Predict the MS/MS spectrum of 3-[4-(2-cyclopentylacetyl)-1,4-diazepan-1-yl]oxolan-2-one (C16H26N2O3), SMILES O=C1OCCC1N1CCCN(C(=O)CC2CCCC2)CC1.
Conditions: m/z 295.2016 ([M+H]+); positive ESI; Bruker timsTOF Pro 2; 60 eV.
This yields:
70.0657 17
83.0865 69
84.0814 23
86.0609 25
98.0846 32
100.0399 50
100.0760 29
111.0921 16
114.0555 100
128.0711 58
142.0865 50
157.0980 17
